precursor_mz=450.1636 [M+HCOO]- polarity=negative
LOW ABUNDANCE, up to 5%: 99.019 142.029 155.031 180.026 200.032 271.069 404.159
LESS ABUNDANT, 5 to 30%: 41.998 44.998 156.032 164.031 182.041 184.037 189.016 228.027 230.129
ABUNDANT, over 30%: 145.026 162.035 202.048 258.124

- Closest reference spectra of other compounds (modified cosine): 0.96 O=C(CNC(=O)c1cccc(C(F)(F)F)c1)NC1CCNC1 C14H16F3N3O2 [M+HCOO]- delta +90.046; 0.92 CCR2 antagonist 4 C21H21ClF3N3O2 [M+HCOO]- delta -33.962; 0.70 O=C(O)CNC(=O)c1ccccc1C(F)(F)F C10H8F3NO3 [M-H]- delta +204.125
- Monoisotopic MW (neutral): 405.1664
- Which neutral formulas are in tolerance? C15H32FNO6S2 (-0.3 ppm), C14H19F4N9O (+1.3 ppm), C21H22F3N3O2 (-2.5 ppm), C16H34ClFNO3PS (-3.9 ppm); 64 CHNOPSFCl formulas within 5 ppm
- State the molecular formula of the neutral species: C21H22F3N3O2
- Molecular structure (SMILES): O=C(CNC(=O)c1cccc(C(F)(F)F)c1)NC1CCN(Cc2ccccc2)C1
- MS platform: Orbitrap ID-X
- Which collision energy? 60% (normalized)
